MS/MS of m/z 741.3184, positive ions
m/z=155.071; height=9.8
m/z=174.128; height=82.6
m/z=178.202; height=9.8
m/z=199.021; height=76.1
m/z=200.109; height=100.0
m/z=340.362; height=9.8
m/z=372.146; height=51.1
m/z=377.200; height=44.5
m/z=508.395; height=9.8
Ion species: [2M+H]+. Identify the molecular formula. C17H26N2O5S. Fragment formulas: 200.109 C10H18NOS+. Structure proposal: C1(C(=O)O)CCN(S(=O)(=O)NCCc2ccc(OC(C)C)cc2)CC1. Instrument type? Bruker timsTOF Pro 2. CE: 40 eV. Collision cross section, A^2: 267.8.
